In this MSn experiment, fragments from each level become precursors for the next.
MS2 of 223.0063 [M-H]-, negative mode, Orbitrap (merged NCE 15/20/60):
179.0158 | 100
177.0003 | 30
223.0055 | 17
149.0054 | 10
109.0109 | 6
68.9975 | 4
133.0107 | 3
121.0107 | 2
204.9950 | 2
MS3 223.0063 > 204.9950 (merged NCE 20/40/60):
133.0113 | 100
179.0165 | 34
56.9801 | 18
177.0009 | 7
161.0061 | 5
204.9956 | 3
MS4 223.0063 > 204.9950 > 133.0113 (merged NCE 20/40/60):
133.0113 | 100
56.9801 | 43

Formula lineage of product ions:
C10H7O4S- -(H2O)-> C10H5O3S- -(C2O3)-> C8H5S-
Question: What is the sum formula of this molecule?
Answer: C10H8O4S
Question: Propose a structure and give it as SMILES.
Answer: O=C(O)C(O)c1ccc(O)c2ccsc12
Question: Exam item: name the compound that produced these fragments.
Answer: 2-Hydroxy-2-(4-hydroxybenzo[b]thiophen-7-yl)acetic acid
